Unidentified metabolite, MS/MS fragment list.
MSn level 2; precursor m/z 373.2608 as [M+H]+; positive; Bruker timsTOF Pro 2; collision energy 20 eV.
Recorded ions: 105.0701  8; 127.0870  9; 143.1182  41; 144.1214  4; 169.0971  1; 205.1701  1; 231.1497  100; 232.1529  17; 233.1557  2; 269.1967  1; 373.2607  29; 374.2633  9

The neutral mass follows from [M+H]+ as 373.2608 - 1.0073 = 372.2535 Da.
Got 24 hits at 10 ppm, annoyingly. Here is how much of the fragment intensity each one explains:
C18H33FN4O3 -0.4 ppm, 31%
C12H34FN8O2P +2.4 ppm, 75%
C21H32N4O2 +2.7 ppm, 82%
C11H30F2N10O2 +3.8 ppm, 75%
C18H36N4O2S -6.4 ppm, 31%
C21H32N4O2 was retained as the molecular formula: +2.7 ppm, RDBE 8, best fragment agreement.
Working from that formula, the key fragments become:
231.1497 C14H19N2O+, loss of C7H14N2O
143.1182 C7H15N2O+, loss of C14H18N2O
127.0870 C6H11N2O+, loss of C15H22N2O
105.0701 C8H9+, loss of C13H24N4O2
Portions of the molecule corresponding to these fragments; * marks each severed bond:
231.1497 *C(=O)NC1CCN(C(C)c2ccccc2)CC1
143.1182 *NC1CCCC1C(=O)NC
105.0701 *C(C)c1ccccc1
The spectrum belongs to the C21H32N4O2 compound C1(NC(=O)NC2CCN(C(C)c3ccccc3)CC2)CCCC1C(=O)NC.
